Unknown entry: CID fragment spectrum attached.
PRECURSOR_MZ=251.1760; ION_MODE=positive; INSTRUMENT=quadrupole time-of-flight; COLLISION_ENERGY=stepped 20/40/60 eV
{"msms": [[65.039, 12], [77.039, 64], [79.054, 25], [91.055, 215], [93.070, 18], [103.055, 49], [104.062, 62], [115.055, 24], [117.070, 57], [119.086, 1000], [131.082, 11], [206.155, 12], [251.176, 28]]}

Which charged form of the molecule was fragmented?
[M+H]+
Write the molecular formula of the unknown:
C14H22N2O2
SMILES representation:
COCCN(CC(N)=O)Cc1cc(C)ccc1C
